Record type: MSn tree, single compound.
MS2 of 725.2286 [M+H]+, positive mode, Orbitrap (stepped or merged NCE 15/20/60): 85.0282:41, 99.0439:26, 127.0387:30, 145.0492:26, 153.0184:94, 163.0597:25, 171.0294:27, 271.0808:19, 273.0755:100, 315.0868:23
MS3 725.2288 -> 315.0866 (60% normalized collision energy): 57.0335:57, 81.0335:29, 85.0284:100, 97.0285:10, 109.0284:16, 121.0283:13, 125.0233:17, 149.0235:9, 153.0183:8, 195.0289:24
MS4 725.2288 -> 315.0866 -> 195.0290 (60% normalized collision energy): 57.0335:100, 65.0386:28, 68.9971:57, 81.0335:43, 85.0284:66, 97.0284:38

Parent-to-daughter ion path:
C33H41O18+ -(C16H26O12)-> C17H15O6+ -(C8H8O)-> C9H7O5+
Formula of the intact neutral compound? C33H40O18
Is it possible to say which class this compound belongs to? Phenylpropanoids and polyketides > Flavonoids > Flavonoid glycosides
Where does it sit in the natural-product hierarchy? Shikimates and Phenylpropanoids / Flavonoids
Give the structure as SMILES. CC1OC(OC2C(Oc3cc(O)c4c(c3)OC(c3ccc(O)cc3)CC4=O)OC(COC(=O)CC(C)(O)CC(=O)O)C(O)C2O)C(O)C(O)C1O
What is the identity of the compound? Melitidin
